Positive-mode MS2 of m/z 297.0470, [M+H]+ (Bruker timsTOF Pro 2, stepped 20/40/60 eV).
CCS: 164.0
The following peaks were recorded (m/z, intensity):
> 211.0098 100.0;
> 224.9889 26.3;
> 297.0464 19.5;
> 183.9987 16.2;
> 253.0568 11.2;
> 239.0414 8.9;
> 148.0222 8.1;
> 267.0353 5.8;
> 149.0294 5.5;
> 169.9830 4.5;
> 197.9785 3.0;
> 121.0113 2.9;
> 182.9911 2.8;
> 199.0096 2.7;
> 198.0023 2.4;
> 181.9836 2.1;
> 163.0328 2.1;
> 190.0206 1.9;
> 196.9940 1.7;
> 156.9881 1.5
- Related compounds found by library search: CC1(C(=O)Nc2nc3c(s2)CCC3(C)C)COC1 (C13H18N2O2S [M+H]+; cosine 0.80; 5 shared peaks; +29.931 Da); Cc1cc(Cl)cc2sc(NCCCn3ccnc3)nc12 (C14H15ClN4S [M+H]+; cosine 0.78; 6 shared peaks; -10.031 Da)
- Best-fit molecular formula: C13H13ClN2O2S
- Annotate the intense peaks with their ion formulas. 267.0353 C12H12ClN2OS+, 253.0568 C12H14ClN2S+, 239.0414 C11H12ClN2S+, 224.9889 C9H6ClN2OS+, 211.0098 C9H8ClN2S+, 183.9987 C8H7ClNS+, 149.0294 C8H7NS+, 148.0222 C8H6NS+
- Substructures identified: amide; benzene ring; thiazole; aryl chloride
- SMILES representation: Cc1ccc(Cl)c2sc(NC(=O)C3(C)COC3)nc12
